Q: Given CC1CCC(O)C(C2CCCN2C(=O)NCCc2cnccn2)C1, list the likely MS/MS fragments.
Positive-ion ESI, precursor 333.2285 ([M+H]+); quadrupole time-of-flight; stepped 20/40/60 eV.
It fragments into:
# Abundant, >30%
333.230 / 315.219 / 192.139 / 184.171 / 166.160 / 150.067 / 114.056 / 107.061
# Less abundant, 5-30%
210.149 / 149.133 / 124.087 / 93.071
